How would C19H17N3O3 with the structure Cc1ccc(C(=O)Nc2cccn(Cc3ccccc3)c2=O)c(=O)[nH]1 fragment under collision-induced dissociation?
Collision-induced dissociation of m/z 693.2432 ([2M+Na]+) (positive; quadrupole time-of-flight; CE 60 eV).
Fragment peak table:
136.0396: 134 <C7H6NO2+>;
158.0213: 999 <C7H5NNaO2+>;
201.1029: 184 <C12H13N2O+>;
223.0847: 566 <C12H12N2NaO+>;
358.1161: 805 <C19H17N3NaO3+>
CCS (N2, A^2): 246.1
